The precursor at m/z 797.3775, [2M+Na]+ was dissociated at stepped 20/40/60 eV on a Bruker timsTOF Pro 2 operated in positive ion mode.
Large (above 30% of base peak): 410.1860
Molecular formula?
C24H25N3O2
What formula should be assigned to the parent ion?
C48H50N6NaO4+
